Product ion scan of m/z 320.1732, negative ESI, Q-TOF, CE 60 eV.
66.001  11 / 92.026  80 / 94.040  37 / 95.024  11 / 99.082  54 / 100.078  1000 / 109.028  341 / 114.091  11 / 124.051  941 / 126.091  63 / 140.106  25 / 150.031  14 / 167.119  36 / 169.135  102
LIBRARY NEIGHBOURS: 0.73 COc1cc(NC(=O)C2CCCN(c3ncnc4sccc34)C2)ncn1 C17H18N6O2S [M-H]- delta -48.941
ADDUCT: [M-H]-
CANDIDATE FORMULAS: C15H23N5O3 (+1.2 ppm), C13H28N3O4P (-3.9 ppm), C9H24N9O2P (+4.4 ppm), C15H23F4N3 (-7.3 ppm), C12H27N5O3S (-9.3 ppm); 16 CHNOPSFCl formulas within 10 ppm
FORMULA: C15H23N5O3
PRECURSOR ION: C15H22N5O3-
FRAGMENTS: 169.135 C9H17N2O-; 124.051 C5H6N3O-; 100.078 C5H10NO-
NAME: 4-(2,2-dimethylpropanoyl)-N-(2-methoxypyrimidin-4-yl)piperazine-1-carboxamide
SMILES: COc1nccc(NC(=O)N2CCN(C(=O)C(C)(C)C)CC2)n1
